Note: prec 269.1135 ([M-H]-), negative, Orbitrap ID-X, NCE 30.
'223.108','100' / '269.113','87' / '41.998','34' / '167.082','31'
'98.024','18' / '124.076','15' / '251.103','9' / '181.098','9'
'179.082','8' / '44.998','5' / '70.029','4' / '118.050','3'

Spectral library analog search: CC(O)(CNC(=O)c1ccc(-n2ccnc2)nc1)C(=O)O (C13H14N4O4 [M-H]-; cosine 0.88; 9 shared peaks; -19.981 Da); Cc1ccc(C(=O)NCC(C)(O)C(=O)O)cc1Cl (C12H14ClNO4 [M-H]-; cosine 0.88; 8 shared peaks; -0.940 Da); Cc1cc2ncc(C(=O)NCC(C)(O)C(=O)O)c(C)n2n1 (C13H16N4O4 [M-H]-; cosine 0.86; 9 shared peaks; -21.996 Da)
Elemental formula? C12H18N2O5
Product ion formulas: 251.103 C12H15N2O4-; 223.108 C11H15N2O3-; 181.098 C9H13N2O2-; 179.082 C9H11N2O2-; 167.082 C8H11N2O2-; 124.076 C7H10NO-; 98.024 C4H4NO2-; 41.998 CNO-
Observed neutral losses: H2O (water) to 251.103; CH2O2 (formic acid (or H2O + CO)) to 223.108
Signature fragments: 41.998 = cyanate
What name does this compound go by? 2-hydroxy-2-methyl-3-{[3-methyl-5-(propan-2-yl)-1,2-oxazol-4-yl]formamido}propanoic acid
Structure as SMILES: Cc1noc(C(C)C)c1C(=O)NCC(C)(O)C(=O)O
